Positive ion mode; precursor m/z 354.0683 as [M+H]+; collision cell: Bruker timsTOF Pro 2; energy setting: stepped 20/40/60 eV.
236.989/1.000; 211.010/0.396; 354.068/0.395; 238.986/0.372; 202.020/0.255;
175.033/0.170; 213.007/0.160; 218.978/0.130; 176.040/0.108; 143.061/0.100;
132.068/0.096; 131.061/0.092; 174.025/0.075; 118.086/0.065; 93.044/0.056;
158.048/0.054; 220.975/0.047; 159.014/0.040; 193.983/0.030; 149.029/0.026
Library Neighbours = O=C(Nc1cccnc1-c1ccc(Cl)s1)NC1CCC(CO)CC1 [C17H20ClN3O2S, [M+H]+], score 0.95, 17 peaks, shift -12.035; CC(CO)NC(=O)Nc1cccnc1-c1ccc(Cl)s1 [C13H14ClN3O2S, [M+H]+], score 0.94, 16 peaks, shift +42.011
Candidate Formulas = C11H14F6NO3P (-1.5 ppm), C15H16ClN3O3S (+2.6 ppm), C10H18F3NO5S2 (+9.0 ppm), C13H15ClF3N3OS (+9.6 ppm); 125 CHNOPSFCl formulas within 10 ppm
Formula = C15H16ClN3O3S
Fragments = 236.989 C10H6ClN2OS+, 211.010 C9H8ClN2S+, 175.033 C9H7N2S+
Smiles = c1cnc(-c2ccc(Cl)s2)c(NC(=O)NC2(CO)CCOC2)c1
Name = 1-[2-(5-chlorothiophen-2-yl)pyridin-3-yl]-3-[3-(hydroxymethyl)oxolan-3-yl]urea
